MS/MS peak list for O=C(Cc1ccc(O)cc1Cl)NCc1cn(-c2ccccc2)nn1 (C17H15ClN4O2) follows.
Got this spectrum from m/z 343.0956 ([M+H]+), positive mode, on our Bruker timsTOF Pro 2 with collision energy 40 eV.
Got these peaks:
77.039  8 <C6H5+>; 103.054  12; 128.050  5; 130.066  100; 141.011  35 <C7H6ClO+>; 147.092  3; 175.098  2 <C9H11N4+>
Ion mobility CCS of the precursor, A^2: 182.4
